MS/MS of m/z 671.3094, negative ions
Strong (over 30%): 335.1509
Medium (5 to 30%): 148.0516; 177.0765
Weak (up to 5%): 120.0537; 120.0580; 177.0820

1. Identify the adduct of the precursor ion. [2M-H]-
2. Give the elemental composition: C19H20N4O2
3. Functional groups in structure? amide; benzene ring; furan
4. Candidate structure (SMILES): Cc1ccccc1C1CC1C(=O)NCCc1nnc(-c2ccco2)[nH]1
5. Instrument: Bruker timsTOF Pro 2
6. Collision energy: 60 eV
7. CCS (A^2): 255.1
